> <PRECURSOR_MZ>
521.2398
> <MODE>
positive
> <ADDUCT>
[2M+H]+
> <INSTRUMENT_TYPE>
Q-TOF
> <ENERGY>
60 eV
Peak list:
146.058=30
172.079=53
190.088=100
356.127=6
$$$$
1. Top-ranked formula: C14H16N2O3
2. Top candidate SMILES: Cc1cc(C)c2oc(N3CCC(C(=O)O)C3)nc2c1
